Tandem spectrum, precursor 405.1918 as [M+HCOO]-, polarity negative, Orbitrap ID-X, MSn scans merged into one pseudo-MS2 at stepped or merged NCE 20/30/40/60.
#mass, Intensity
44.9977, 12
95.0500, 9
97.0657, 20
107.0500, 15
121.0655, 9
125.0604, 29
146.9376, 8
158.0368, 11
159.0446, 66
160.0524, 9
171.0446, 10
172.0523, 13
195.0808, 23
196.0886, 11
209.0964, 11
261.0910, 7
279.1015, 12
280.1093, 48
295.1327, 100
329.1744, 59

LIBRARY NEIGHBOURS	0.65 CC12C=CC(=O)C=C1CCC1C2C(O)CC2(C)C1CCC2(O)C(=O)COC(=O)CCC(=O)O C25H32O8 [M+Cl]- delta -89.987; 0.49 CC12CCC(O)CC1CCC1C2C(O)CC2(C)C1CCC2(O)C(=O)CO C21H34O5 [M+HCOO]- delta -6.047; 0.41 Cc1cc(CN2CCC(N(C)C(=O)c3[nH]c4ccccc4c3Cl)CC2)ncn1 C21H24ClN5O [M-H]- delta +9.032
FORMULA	C21H28O5
PRECURSOR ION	C22H29O7-
FRAGMENTS	329.1744 C20H25O4-, 295.1327 C19H19O3-, 280.1093 C18H16O3-, 195.0808 C14H11O-, 159.0446 C10H7O2-, 125.0604 C7H9O2-, 107.0500 C7H7O-, 97.0657 C6H9O-
CLASS	Hydroxysteroids
GROUPS	ketone, alcohol, steroid-type tetracycle
SMILES	C12C(O)CC3(C)C(CCC3(O)C(=O)CO)C1CCC1=CC(=O)C=CC12C
NAME	prednisolone
